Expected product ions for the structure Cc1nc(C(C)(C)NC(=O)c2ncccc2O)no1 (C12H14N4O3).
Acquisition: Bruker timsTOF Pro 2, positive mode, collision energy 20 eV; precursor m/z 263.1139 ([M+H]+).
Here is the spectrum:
strong (>30%): 139.0506 [C6H7N2O2+] 122.0240 [C6H4NO2+] 125.0712 [C6H9N2O+] 179.0820 [C9H11N2O2+]
medium (5-30%): 83.0610 [C4H7N2+] 94.0291 [C5H4NO+] 263.1145 [C12H15N4O3+]
weak (<5%): 142.0981 [C6H12N3O+]
Ion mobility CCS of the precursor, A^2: 158.6
